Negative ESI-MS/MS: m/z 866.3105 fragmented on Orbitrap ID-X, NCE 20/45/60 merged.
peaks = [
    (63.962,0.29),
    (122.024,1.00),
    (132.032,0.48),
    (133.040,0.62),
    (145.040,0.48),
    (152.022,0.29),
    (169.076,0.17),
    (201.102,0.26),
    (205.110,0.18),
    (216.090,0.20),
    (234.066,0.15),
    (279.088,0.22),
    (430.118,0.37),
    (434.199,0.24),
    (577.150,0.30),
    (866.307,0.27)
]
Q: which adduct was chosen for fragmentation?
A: [M-H]-
Q: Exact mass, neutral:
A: 867.3181
Q: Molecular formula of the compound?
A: C45H50ClN7O7S
Q: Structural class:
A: Piperazines
Q: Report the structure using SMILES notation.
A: c1(N2CCN(CC3=C(c4ccc(Cl)cc4)CC(C)(C)CC3)CC2)ccc(C(=O)NS(=O)(=O)c2ccc(NCC3CCOCC3)c([N+](=O)[O-])c2)c(Oc2cnc3[nH]ccc3c2)c1
Q: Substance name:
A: Venetoclax
